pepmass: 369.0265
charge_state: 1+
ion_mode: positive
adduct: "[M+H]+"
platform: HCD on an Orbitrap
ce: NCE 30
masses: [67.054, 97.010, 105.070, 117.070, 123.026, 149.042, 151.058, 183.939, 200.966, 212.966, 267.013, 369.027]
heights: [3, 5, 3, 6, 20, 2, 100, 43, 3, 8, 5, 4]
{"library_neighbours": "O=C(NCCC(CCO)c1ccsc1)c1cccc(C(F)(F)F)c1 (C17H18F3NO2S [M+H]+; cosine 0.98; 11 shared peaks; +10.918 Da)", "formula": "C15H17BrN2O2S", "precursor_ion": "C15H18BrN2O2S+", "fragments": "212.966 C7H6BrN2O+; 183.939 C6H3BrNO+; 151.058 C9H11S+; 123.026 C7H7S+; 97.010 C5H5S+", "groups": "amide, alcohol, pyridine, thiophene, aryl bromide", "smiles": "O=C(NCCC(CCO)c1cccs1)c1cncc(Br)c1"}
